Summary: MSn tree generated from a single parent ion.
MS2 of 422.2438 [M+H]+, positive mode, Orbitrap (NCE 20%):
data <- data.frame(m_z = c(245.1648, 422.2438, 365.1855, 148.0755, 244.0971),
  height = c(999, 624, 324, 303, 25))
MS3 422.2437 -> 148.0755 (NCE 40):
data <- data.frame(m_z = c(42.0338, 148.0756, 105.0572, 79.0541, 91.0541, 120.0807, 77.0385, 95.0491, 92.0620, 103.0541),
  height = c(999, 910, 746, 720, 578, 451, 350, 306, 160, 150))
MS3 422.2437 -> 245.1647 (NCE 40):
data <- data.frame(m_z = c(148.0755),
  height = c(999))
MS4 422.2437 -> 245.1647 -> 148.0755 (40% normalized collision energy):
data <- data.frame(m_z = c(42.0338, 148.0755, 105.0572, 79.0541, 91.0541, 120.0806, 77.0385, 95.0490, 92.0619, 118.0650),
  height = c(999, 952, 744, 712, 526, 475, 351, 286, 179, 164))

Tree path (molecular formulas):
C25H32N3O3+ -(C16H22N2O2)-> C9H10NO+
C25H32N3O3+ -(C10H11NO2)-> C15H21N2O+ -(C6H11N)-> C9H10NO+
- Elemental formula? C25H31N3O3
- Molecular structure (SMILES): CN(C)c1ccc(C(=O)N2CCCC(COc3ccc(C(=O)NC4CC4)cc3)C2)cc1
- Which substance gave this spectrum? N-CYCLOPROPYL-4-({1-[4-(DIMETHYLAMINO)BENZOYL]PIPERIDIN-3-YL}METHOXY)BENZAMIDE
